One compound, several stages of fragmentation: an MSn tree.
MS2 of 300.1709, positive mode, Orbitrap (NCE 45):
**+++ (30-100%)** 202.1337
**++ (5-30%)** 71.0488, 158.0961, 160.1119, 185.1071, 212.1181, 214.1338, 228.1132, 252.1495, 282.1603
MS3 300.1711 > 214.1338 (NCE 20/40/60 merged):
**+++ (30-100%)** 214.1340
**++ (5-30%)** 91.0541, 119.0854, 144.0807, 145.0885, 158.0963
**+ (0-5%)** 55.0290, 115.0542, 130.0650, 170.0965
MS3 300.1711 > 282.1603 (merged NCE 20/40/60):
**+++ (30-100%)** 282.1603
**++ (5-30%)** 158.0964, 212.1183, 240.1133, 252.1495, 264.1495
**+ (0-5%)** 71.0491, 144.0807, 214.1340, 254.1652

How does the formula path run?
C17H22N3O2+ -(C4H6O2)-> C13H16N3+
C17H22N3O2+ -(H2O)-> C17H20N3O+
1. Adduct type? [M+H]+
2. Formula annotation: C17H21N3O2
3. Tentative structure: Cc1cc(C)c(-c2cc(NC(=O)C3CCOC3)n[nH]2)cc1C
